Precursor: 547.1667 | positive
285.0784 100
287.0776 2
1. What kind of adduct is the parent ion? [2M+Na]+
2. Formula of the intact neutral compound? C12H14N4OS
3. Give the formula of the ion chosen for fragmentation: C24H28N8NaO2S2+
4. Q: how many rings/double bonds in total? 8
5. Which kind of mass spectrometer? Bruker timsTOF Pro 2
6. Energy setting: 20/40/60 eV combined
7. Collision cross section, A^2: 240.2
